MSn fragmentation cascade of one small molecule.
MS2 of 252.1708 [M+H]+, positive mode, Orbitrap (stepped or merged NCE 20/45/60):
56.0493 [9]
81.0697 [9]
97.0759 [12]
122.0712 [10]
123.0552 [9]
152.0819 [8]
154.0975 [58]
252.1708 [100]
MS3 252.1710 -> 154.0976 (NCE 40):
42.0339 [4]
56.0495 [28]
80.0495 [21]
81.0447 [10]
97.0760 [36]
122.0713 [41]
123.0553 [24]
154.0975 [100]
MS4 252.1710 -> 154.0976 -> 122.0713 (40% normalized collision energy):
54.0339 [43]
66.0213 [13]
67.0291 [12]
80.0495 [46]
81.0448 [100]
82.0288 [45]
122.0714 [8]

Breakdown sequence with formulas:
C13H22N3O2+ -(C6H10O)-> C7H12N3O+ -(CH4O)-> C6H8N3+
FORMULA	C13H21N3O2
SMILES	COc1nc(C)cc(N(C)CC2(O)CCCC2)n1
